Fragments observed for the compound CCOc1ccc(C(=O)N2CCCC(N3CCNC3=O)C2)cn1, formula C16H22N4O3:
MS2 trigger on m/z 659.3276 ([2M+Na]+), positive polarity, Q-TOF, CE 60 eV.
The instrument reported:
SHORT (<5%)	251.080	119.085
MEDIUM (5-30%)	131.062
TALL (>30%)	341.159
